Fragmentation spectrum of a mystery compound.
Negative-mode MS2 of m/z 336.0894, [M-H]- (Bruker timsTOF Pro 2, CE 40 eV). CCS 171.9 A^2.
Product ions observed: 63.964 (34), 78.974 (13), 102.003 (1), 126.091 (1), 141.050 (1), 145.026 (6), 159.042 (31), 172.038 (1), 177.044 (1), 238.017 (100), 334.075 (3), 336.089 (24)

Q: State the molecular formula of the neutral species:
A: C14H18F3NO3S
Q: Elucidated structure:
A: O=S(=O)(Cc1cccc(C(F)(F)F)c1)NC1CCCCC1O
